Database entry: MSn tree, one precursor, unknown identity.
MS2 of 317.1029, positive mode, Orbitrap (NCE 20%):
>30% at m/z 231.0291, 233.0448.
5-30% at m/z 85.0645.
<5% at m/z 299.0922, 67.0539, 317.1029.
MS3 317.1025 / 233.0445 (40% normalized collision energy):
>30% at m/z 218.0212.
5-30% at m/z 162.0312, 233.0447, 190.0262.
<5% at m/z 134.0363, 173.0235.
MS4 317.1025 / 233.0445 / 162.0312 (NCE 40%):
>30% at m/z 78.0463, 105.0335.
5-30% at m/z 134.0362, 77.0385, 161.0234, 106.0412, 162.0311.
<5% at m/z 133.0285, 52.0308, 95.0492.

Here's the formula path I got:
C17H17O6+, minus C5H8O gives C12H9O5+
Adduct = [M+H]+
Formula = C17H16O6
Class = Coumarins and derivatives / Furanocoumarins
Name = Apaensin
Smiles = C=C(C)C(O)COc1c2ccoc2c(OC)c2oc(=O)ccc12
Reported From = Angelica dahurica
